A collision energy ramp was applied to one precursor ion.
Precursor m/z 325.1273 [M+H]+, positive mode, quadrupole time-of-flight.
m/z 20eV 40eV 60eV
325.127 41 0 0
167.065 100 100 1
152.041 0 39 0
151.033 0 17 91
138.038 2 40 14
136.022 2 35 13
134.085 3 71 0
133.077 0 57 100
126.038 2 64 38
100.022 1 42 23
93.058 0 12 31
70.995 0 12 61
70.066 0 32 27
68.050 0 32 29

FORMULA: C13H20N6S2
SMILES: C1CC1N(C)c1nc(CSc2nnc(N)n2C(C)C)cs1
